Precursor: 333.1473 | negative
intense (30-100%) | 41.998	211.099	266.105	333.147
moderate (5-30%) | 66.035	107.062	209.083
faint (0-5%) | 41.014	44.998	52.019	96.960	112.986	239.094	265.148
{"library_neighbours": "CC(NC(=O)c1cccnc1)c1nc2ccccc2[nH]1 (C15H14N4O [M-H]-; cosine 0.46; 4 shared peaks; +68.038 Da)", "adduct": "[M-H]-", "candidate_formulas": "C18H18N6O (+1.1 ppm), C10H19F5N6O (+1.6 ppm), C15H19FN6O2 (-2.3 ppm), C17H22F4O2 (-3.0 ppm); 25 CHNOPSFCl formulas within 5 ppm", "formula": "C18H18N6O", "precursor_ion": "C18H17N6O-", "fragments": "211.099 C12H11N4-, 209.083 C12H9N4-, 107.062 C6H7N2-", "smiles": "c1cncc(-c2nc3c(c(NCc4nc(C5CC5)no4)n2)CCC3)c1", "instrument": "Orbitrap ID-X, MSn scans merged into one pseudo-MS2", "collision_energy": "NCE 20/30/40/60 merged"}
